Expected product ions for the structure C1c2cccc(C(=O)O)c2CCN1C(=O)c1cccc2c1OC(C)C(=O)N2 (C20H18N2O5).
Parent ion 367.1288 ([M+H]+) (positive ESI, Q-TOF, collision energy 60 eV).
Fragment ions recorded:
M/Z | Relative intensity | annotation
162.0562 | 100 | C9H8NO2+
115.0547 | 40 | C9H7+
136.0402 | 37 | C7H6NO2+
106.0658 | 31 | C7H8N+
91.0548 | 29 | C7H7+
144.0451 | 29 | C9H6NO+
119.0500 | 22 | C8H7O+
134.0607 | 22 | C8H8NO+
Collision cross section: 186.5
